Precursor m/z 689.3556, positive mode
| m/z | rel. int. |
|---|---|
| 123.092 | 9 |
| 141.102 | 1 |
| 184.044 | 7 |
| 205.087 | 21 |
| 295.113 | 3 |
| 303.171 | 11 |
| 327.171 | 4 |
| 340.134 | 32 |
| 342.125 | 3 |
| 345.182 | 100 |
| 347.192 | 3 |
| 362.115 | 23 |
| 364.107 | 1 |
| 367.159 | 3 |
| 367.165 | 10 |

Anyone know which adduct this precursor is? [2M+H]+. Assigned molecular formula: C19H24N2O4. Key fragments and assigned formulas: 345.182 C19H25N2O4+; 327.171 C19H23N2O3+; 303.171 C17H23N2O3+; 205.087 C12H13O3+; 123.092 C7H11N2+. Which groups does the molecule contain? amide; lactam; benzene ring; pyrrolidine. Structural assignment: O=C1CC2CCC(CN1)N2C(=O)c1cccc(OCC2CCCO2)c1. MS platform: Bruker timsTOF Pro 2. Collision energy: 40 eV. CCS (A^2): 251.4.
